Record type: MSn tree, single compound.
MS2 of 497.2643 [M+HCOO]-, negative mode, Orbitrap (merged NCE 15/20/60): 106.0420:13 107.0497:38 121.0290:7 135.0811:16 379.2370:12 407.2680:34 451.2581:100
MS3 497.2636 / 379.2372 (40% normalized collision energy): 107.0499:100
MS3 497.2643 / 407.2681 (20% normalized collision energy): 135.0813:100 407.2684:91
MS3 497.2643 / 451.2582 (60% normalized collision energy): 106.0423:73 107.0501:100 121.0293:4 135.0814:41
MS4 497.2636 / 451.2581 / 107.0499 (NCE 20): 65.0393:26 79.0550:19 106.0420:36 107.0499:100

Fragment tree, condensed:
C28H37N2O6-, minus C4H6O4 gives C24H31N2O2-
C28H37N2O6-, minus C2H2O4 gives C26H35N2O2-
C28H37N2O6-, minus CH2O2 gives C27H35N2O4-, minus C20H28N2O3 gives C7H7O-
1. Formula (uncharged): C27H36N2O4
2. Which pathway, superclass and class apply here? Terpenoids > Diterpenoids > Abietane diterpenoids
3. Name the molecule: Repaglinide
4. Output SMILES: C1CCCN(c2ccccc2C(CC(C)C)NC(=O)Cc2ccc(C(=O)O)c(OCC)c2)C1
5. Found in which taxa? Salvia regla
